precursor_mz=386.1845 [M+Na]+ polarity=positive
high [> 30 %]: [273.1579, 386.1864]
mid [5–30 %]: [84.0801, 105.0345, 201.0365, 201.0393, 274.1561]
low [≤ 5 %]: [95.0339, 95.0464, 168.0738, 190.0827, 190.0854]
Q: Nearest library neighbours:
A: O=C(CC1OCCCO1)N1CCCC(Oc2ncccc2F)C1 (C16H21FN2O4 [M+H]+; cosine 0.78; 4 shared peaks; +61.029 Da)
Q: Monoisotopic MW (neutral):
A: 363.1958
Q: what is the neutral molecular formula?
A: C19H26FN3O3
Q: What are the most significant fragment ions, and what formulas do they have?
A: 273.1579 C14H22N2NaO2+, 201.0393 C9H8NNaO3+, 84.0801 C5H10N+
Q: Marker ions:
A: 84.0801 = tetrahydropyridinium (piperidine type)
Q: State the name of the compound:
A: 2-cyclopentyl-N-(2-{3-[(3-fluoropyridin-2-yl)oxy]piperidin-1-yl}-2-oxoethyl)acetamide
Q: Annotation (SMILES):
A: O=C(CC1CCCC1)NCC(=O)N1CCCC(Oc2ncccc2F)C1
Q: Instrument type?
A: Bruker timsTOF Pro 2
Q: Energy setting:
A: 40 eV
Q: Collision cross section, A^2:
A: 189.7
